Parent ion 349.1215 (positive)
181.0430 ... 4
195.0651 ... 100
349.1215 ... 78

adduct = [M+H]+
formula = C17H20N2O4S
precursor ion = C17H21N2O4S+
smiles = COc1cc(C(=O)Nc2nc3c(s2)CCCC3)cc(OC)c1OC
instrument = Orbitrap ID-X
collision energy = 20% (normalized)
